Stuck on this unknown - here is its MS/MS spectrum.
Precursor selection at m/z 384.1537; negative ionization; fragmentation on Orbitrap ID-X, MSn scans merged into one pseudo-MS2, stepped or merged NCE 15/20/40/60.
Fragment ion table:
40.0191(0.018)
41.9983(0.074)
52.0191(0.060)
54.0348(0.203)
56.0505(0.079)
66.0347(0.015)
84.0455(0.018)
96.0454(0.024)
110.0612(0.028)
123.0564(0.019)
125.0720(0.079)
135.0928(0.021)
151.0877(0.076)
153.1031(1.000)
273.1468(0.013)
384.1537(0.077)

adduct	[M-H]-
formula	C18H22F3N3O3
smiles	O=C(NC1CC1)C1CCCN1C(=O)NCCc1ccc(OC(F)(F)F)cc1
